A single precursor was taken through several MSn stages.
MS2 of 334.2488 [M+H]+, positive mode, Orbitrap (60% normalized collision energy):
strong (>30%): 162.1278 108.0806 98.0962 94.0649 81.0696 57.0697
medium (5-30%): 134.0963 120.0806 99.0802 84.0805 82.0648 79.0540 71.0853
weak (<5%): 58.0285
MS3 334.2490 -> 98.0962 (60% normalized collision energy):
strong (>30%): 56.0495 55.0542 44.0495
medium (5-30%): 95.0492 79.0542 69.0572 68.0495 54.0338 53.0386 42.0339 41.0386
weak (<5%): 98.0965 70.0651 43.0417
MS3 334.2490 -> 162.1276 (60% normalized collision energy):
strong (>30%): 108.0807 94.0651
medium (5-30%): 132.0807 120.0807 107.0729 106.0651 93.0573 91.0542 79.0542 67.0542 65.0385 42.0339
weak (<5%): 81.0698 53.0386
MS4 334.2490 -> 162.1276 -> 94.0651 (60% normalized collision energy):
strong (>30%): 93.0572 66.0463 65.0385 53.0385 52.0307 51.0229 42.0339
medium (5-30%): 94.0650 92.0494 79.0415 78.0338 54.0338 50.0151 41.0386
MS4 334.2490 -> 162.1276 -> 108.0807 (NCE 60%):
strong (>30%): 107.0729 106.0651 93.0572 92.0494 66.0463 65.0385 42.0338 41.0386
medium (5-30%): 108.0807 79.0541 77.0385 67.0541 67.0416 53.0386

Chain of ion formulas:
C19H32N3O2+ -(C13H20N2O2)-> C6H12N+
C19H32N3O2+ -(C8H16N2O2)-> C11H16N+ -(C5H8)-> C6H8N+
C19H32N3O2+ -(C8H16N2O2)-> C11H16N+ -(C4H6)-> C7H10N+
formula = C19H31N3O2
smiles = Cn1cccc1C1CCCCCN1C(=O)CNC(=O)CC(C)(C)C
